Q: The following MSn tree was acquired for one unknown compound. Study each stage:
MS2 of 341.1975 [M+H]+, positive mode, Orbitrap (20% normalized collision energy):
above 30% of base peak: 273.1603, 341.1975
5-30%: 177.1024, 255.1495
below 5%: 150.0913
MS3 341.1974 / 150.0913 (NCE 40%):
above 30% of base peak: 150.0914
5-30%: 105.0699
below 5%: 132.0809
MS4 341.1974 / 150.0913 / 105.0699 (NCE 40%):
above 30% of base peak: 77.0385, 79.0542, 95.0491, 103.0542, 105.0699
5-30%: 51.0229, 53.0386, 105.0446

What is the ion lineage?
C19H25N4O2+, minus C10H13N3O gives C9H12NO+, minus CH3NO gives C8H9+
1. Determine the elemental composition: C19H24N4O2
2. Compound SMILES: O=C(NC1CC(Cn2ccnc2)CC1O)c1cc2c(cn1)CCCC2
